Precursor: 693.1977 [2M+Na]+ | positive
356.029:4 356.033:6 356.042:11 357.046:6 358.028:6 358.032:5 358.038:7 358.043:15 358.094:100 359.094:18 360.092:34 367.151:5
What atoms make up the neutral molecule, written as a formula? C16H18ClN3O3. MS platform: Bruker timsTOF Pro 2. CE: 20 eV. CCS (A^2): 259.5.
